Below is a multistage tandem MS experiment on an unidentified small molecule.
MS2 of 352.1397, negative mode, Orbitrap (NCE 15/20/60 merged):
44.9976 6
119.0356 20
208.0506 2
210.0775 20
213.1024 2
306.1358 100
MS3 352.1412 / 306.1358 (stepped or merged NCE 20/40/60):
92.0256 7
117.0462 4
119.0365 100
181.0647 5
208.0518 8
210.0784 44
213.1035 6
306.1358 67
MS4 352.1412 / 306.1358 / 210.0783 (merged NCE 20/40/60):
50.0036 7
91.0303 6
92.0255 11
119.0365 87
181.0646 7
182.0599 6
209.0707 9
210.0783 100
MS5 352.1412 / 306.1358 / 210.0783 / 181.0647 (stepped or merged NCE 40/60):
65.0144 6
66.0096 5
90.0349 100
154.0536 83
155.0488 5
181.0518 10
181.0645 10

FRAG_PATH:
C18H18N5O3-, minus CH2O2 gives C17H16N5O-, minus C6H8O gives C11H8N5-, minus HN2 gives C11H7N3-
What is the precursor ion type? [M+HCOO]-. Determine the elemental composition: C17H17N5O. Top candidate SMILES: O=C(Nc1cccc(-c2ccc3nncn3n2)c1)C1CCCC1.
